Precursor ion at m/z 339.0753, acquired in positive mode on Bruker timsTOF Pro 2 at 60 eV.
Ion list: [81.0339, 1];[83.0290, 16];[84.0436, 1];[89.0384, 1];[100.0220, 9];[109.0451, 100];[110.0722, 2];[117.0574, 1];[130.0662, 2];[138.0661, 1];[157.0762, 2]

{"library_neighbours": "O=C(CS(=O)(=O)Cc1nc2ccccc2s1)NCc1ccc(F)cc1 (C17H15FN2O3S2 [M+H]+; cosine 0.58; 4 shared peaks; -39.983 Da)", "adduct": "[M+H]+", "formula": "C14H15FN4OS2", "fragments": "109.0451 C7H6F+", "diagnostic_ions": "109.0451 = fluorobenzyl", "smiles": "O=C(CSc1nnc(NC2CC2)s1)NCc1ccc(F)cc1"}
